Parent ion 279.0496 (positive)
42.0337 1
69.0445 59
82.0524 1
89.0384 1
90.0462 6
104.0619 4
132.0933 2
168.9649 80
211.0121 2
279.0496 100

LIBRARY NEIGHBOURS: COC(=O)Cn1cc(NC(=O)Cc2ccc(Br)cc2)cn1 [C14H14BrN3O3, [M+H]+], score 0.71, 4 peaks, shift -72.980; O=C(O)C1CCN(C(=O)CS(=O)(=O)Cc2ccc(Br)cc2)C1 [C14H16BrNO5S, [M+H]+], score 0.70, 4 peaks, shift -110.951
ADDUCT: [M+H]+
FORMULA: C13H15BrN2
RDBE: 7
NAME: Heme Oxygenase-1-IN-1
SMILES: n1ccn(CCCCc2ccc(Br)cc2)c1
INSTRUMENT: Orbitrap ID-X
COLLISION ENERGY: merged NCE 20/45/60
